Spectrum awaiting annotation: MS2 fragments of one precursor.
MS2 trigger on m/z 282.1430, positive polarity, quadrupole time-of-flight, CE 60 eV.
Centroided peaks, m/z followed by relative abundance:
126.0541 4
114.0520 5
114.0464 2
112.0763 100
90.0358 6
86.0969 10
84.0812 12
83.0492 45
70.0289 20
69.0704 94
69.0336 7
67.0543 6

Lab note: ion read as [M+H]+, so M = 282.1430 - 1.0073 = 281.1357 Da.
Formula: C11H18F3N3O2, +2.2 ppm, RDBE 3 (one of 13 candidates at 10 ppm).
Sub-formulas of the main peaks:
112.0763 C6H10NO+, loss of C5H9F3N2O
84.0812 C5H10N+, loss of C6H9F3N2O2
83.0492 C5H7O+, loss of C6H12F3N3O
70.0289 C3H4NO+, loss of C8H15F3N2O
69.0704 C5H9+, loss of C6H10F3N3O2
Structure: CC1CCN(C(=O)NCC(=O)N(C)CC(F)(F)F)C1 (C11H18F3N3O2).
